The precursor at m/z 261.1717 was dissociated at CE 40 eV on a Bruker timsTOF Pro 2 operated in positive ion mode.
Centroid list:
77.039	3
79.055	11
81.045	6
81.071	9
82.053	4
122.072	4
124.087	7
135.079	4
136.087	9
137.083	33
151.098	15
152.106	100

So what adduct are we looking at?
[M+H]+
What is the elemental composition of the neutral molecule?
C14H20N4O
Moieties:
amide; aniline nitrogen; pyrimidine
Top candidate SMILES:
C(NC(=O)C1CC1C1CC1)c1ccnc(N(C)C)n1
Q: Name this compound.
(1R,2S)-N-{[2-(dimethylamino)pyrimidin-4-yl]methyl}-[1,1'-bi(cyclopropane)]-2-carboxamide
